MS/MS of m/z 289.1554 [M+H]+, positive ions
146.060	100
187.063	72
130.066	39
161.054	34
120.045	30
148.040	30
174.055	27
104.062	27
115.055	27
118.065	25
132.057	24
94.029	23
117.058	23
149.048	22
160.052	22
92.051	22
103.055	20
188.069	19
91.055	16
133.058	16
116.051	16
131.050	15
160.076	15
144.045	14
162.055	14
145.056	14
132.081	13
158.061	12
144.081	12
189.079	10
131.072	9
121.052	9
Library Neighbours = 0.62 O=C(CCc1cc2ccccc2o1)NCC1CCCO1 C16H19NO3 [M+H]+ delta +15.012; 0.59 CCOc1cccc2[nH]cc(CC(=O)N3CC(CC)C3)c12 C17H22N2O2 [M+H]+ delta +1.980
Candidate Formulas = C16H20N2O3 (+2.5 ppm), C12H24F3O2P (+5.3 ppm), C16H20F4 (-6.9 ppm), C11H20F4N2O2 (+7.1 ppm); 20 CHNOPSFCl formulas within 10 ppm
Formula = C16H20N2O3
Fragments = 187.063 C11H9NO2+, 174.055 C10H8NO2+, 160.052 C10H8O2+, 146.060 C9H8NO+, 130.066 C9H8N+
Smiles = CCNC(=O)c1cc2c(OCC)cc3c(c2[nH]1)OC(C)C3
Name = 5-ethoxy-N-ethyl-2-methyl-2H,3H,8H-furo[3,2-g]indole-7-carboxamide
Instrument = Bruker timsTOF Pro 2
Collision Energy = 60 eV
Ccs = 173.6
